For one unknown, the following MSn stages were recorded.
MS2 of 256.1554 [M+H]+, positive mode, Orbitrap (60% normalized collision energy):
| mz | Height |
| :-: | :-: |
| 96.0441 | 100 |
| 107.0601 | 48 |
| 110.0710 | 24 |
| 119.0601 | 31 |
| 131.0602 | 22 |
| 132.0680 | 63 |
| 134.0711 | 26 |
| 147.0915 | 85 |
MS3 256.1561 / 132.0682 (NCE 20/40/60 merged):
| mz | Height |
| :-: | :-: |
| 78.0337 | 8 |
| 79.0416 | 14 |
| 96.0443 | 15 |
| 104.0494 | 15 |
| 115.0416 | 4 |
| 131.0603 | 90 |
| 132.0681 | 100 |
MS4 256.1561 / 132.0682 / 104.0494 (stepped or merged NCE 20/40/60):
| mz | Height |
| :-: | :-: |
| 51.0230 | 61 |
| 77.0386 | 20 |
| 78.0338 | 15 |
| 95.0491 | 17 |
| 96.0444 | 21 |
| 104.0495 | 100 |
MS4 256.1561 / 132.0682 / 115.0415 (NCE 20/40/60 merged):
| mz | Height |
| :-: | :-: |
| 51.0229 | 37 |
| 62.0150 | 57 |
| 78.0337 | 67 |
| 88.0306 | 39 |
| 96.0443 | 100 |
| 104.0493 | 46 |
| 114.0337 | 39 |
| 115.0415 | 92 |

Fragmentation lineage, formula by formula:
C14H18N5+, minus C6H10N3 gives C8H8N2+, minus CH2N gives C7H6N+
C14H18N5+, minus C6H10N3 gives C8H8N2+, minus H3N gives C8H5N+
formula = C14H17N5
smiles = Cc1cc(NC2CCN(c3ccccn3)C2)ncn1
